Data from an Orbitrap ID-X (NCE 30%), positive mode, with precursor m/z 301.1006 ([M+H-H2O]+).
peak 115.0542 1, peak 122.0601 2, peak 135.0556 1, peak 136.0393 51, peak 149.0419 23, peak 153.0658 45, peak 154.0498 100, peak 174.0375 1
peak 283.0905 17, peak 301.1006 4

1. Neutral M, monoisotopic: 318.1038
2. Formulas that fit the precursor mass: C16H18N2O3S (+0.2 ppm), C10H19N6O2PS (+3.5 ppm), C13H25ClF2S2 (-4.8 ppm), C13H16F6O2 (-4.9 ppm); 34 CHNOPSFCl formulas within 5 ppm
3. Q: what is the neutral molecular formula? C16H18N2O3S
4. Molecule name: N-[(4-hydroxy-4,5,6,7-tetrahydro-1-benzothiophen-4-yl)methyl]-1-methyl-2-oxo-1,2-dihydropyridine-3-carboxamide
5. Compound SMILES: N(CC1(O)CCCc2sccc21)C(=O)c1cccn(C)c1=O
